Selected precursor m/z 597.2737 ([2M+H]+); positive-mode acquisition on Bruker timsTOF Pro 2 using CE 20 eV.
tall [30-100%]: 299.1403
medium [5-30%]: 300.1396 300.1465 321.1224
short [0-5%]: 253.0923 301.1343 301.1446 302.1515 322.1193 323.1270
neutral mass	298.1317
formula	C17H18N2O3
fragments	299.1403 C17H19N2O3+
rdbe	10
